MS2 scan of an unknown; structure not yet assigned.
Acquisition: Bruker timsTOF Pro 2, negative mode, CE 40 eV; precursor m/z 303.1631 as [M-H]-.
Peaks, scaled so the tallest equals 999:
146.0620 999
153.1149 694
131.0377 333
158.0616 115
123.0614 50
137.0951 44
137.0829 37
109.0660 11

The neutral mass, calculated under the [M-H]- assumption, is 303.1631 + 1.0073 = 304.1704 Da.
Within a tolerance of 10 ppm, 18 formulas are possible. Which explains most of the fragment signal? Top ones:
C18H25ClN2 -0.8 ppm, 63%
C16H21FN4O +1.4 ppm, 100%
C13H22F2N4O2 -2.3 ppm, 95%
C14H26FN2O2P -4.0 ppm, 93%
C16H24N4S -5.9 ppm, 98%
The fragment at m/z 123.0614 argues against C16H24N4S, since only C16H21FN4O gives a fit, namely C8H8F-.
Most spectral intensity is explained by C16H21FN4O; it sits at +1.4 ppm with RDBE 8.
Major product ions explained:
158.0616 C10H8NO-, loss of C6H12FN3
153.1149 C7H13N4-, loss of C9H7FO
146.0620 C9H8NO-, loss of C7H12FN3
137.0829 C6H9N4-, loss of C10H11FO
123.0614 C8H8F-, loss of C8H12N4O
Our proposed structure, CC(C(=O)NCc1n[nH]c(C(C)(C)C)n1)c1ccccc1F, matches the formula C16H21FN4O.
